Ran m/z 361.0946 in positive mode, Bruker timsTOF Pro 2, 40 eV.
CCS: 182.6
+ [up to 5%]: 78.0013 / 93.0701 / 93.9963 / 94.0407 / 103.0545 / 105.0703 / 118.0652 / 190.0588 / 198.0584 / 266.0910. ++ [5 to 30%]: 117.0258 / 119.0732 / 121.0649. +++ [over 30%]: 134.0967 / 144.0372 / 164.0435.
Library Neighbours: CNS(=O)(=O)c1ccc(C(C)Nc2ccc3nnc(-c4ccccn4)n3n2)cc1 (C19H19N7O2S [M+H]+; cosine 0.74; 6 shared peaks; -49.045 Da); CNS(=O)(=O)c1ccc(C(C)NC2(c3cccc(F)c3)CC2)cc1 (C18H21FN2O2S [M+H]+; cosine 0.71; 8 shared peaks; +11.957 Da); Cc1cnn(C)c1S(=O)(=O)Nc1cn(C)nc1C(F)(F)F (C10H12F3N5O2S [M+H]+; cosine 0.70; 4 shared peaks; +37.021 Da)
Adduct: [M+H]+
Candidate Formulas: C20H8N8 (+0.4 ppm), C14H15F3N4O2S (+1.5 ppm), C12H21FO9S (-4.7 ppm), C16H16ClF3N2O2 (+5.8 ppm), C14H13ClN8O2 (+6.5 ppm); 128 CHNOPSFCl formulas within 10 ppm
Formula: C14H15F3N4O2S
Fragments: 198.0584 C9H12NO2S+; 164.0435 C5H5F3N3+; 144.0372 C5H4F2N3+
Smiles: CNS(=O)(=O)c1ccc(C(C)Nc2nccc(C(F)(F)F)n2)cc1
